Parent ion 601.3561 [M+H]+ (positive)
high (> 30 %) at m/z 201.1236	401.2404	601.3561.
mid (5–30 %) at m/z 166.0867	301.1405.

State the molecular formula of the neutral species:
C27H48N6O9
Write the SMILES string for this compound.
O=C1CCC(=O)N(O)CCCCCNC(=O)CCC(=O)N(O)CCCCCNC(=O)CCC(=O)N(O)CCCCCN1
Proposed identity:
Nocardamine
Anyone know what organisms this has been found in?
Streptomyces coelicolor, Streptomyces albidoflavus, Streptomyces wadayamensis, Streptomyces parvulus and 6 more
MS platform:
Orbitrap ID-X
Collision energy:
NCE 20%
